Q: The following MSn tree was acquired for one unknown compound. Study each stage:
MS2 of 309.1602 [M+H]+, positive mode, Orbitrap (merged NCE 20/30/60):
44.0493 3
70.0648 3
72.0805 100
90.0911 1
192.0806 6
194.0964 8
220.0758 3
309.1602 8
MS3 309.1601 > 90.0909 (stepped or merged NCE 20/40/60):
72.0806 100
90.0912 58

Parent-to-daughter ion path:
C19H21N2O2+ -(C15H9NO)-> C4H12NO+
{"formula": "C19H20N2O2", "smiles": "c1ccnc2c1C(C(=O)OCCN(C)C)c1ccccc1C=C2"}
